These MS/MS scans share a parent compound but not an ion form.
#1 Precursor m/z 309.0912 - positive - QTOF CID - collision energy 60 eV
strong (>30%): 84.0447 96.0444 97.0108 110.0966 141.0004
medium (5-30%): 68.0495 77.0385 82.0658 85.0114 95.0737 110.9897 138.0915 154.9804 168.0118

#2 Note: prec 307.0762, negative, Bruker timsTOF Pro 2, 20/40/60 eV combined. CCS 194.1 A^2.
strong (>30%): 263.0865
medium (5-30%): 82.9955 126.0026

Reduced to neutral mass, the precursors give 308.0839 from 309.0912 as [M+H]+; 308.0835 from 307.0762 as [M-H]-.
{"formula": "C14H16N2O4S", "fragments": "from the [M-H]- precursor, 263.0865 C13H15N2O2S-, 126.0026 C5H4NOS-, 82.9955 C4H3S-", "smiles": "CC1CC1N1CC(NC(=O)c2ccc(C(=O)O)s2)CC1=O"}
